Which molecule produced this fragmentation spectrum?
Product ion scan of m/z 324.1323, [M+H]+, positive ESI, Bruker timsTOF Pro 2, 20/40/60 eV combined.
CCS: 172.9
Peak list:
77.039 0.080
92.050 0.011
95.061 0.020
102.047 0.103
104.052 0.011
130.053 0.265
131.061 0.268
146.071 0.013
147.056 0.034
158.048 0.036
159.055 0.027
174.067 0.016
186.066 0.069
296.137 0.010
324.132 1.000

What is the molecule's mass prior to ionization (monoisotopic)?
323.1245
Annotated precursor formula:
C16H17F3N3O+
Assigned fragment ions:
186.066 C10H8N3O+, 158.048 C9H6N2O+, 131.061 C8H7N2+, 130.053 C8H6N2+, 77.039 C6H5+
Deduce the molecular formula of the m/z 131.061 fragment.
C8H7N2+
Which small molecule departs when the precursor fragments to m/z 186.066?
C6H9F3
Indicative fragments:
77.039 = phenyl
Molecular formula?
C16H16F3N3O
Note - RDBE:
9
Present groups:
amide, benzene ring, trifluoromethyl
Q: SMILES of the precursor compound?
O=C(NCC1(C(F)(F)F)CCCC1)c1cnnc2ccccc12
